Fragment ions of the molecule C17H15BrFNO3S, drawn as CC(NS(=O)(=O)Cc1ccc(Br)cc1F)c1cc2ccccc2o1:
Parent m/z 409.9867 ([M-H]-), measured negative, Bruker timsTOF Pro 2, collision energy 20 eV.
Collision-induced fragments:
m/z 186.9575 (I=191) | m/z 207.9765 (I=264) | m/z 244.9136 (I=216) | m/z 250.9170 (I=33) | m/z 326.0205 (I=92) | m/z 342.0146 (I=1000) | m/z 409.9880 (I=637)
Ion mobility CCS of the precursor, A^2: 183.0
